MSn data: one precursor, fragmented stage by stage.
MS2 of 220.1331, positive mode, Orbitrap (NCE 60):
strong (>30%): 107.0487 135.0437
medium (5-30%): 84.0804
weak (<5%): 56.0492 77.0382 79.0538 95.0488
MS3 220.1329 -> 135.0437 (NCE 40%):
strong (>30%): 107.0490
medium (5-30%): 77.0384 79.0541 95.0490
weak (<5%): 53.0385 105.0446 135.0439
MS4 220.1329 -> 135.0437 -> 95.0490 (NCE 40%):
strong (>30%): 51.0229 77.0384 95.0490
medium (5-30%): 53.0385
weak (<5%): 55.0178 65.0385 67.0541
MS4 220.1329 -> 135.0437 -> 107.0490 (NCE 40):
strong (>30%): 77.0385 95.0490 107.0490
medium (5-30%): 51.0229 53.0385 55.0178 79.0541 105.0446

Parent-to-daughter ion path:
C13H18NO2+ -(C5H11N)-> C8H7O2+ -(C2O)-> C6H7O+
C13H18NO2+ -(C5H11N)-> C8H7O2+ -(CO)-> C7H7O+
{"adduct": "[M+H]+", "formula": "C13H17NO2", "smiles": "C1CCCCN1Cc1ccc(C(=O)O)cc1"}
